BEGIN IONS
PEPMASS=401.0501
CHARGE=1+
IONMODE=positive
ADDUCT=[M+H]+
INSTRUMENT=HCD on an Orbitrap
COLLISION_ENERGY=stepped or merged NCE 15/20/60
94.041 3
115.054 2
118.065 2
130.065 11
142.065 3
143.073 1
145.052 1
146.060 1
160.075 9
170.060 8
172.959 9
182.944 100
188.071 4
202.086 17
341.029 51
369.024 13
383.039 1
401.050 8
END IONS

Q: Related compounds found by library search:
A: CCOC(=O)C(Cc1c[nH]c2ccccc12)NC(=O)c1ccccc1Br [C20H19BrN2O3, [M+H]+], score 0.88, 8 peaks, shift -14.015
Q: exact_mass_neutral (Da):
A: 400.0423
Q: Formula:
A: C19H17BrN2O3
Q: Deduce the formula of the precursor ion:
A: C19H18BrN2O3+
Q: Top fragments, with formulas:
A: 369.024 C18H14BrN2O2+; 341.029 C17H14BrN2O+; 202.086 C12H12NO2+; 182.944 C7H4BrO+; 130.065 C9H8N+
Q: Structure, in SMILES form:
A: COC(=O)C(Cc1c[nH]c2ccccc12)NC(=O)c1ccc(Br)cc1
